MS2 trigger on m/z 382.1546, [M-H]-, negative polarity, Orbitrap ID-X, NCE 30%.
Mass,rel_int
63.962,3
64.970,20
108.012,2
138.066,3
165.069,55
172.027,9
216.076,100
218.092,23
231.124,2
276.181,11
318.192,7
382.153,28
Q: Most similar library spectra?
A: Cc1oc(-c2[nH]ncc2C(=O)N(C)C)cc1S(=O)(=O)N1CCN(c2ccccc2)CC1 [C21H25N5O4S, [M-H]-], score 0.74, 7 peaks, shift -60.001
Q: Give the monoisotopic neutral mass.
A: 383.1627
Q: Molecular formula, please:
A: C16H25N5O4S
Q: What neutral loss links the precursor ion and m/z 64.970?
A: C16H23N5O2
Q: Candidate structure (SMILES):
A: C(CCNS(=O)(=O)c1cc(-c2[nH]ncc2C(=O)N(C)C)oc1C)N(C)C
Q: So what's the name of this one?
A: 5-(4-{[3-(DIMETHYLAMINO)PROPYL]SULFAMOYL}-5-METHYLFURAN-2-YL)-N,N-DIMETHYL-1H-PYRAZOLE-4-CARBOXAMIDE
